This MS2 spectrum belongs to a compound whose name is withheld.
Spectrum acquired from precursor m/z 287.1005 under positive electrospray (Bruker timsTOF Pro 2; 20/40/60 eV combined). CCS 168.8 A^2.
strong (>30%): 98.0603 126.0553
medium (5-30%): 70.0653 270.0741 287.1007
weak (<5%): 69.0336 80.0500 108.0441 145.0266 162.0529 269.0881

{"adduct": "[M+H]+", "neutral_mass": "286.0929", "neutral_losses": "H3N (ammonia) to 270.0741", "formula": "C13H13F3N2O2", "smiles": "O=C1CC(C(=O)Nc2cccc(C(F)(F)F)c2)CCN1", "name": "2-oxo-N-[3-(trifluoromethyl)phenyl]piperidine-4-carboxamide"}
